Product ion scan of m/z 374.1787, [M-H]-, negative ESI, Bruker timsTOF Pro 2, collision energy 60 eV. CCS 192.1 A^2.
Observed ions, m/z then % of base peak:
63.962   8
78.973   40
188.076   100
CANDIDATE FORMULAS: C14H23F6N5 (+0.6 ppm), C21H29NO3S (-2.2 ppm), C11H30FN7O2S2 (-7.1 ppm), C17H29NO8 (-8.9 ppm); 58 CHNOPSFCl formulas within 10 ppm
FORMULA: C21H29NO3S
FRAGMENTS: 188.076 C8H14NO2S-; 78.973 HNO2S-; 63.962 O2S-
SMILES: O=S(=O)(CC12CCC(CC1)C2)NC1c2ccccc2CC12CCOCC2
NAME: 1-{bicyclo[2.2.1]heptan-1-yl}-N-{1,3-dihydrospiro[indene-2,4'-oxan]-3-yl}methanesulfonamide
